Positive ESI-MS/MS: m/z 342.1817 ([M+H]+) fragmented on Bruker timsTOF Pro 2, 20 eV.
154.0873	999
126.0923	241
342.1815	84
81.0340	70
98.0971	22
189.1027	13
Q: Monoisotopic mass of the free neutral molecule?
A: 341.1739
Q: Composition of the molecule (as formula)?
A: C19H23N3O3
Q: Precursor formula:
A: C19H24N3O3+
Q: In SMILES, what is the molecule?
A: O=C1CCCCCN1CC(=O)N(Cc1cccnc1)Cc1ccco1
